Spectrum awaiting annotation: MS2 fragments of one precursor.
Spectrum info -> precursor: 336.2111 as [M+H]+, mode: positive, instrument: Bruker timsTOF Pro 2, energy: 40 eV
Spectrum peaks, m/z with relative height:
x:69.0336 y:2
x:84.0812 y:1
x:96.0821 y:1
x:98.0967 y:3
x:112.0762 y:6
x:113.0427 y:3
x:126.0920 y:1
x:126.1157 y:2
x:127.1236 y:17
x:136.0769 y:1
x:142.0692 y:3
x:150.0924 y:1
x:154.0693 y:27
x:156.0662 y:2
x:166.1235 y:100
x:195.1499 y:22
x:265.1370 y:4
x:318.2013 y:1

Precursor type [M+H]+; M(neutral) = 336.2111 - 1.0073 = 335.2038 Da.
Against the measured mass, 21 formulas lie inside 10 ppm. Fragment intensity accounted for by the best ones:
C15H30FN3O2S -1.4 ppm, 95%
C18H29N3OS +2.1 ppm, 96%
C10H25N9O4 +2.6 ppm, 82%
C15H27F2N3O3 +5.3 ppm, 81%
Tied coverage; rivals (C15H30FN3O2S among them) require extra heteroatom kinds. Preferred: C18H29N3OS, +2.1 ppm, RDBE 6.
Fragments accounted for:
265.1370 C14H21N2OS+, loss of C4H9N
195.1499 C11H19N2O+, loss of C7H11NS
166.1235 C10H16NO+, loss of C8H14N2S
154.0693 C8H12NS+, loss of C10H18N2O
142.0692 C7H12NS+, loss of C11H18N2O
127.1236 C7H15N2+, loss of C11H15NOS
112.0762 C6H10NO+, loss of C12H20N2S
98.0967 C6H12N+, loss of C12H18N2OS
Result: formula C18H29N3OS, SMILES CC(C)(C)c1csc(CN2CCN(C(=O)C3CC3)CC2(C)C)n1
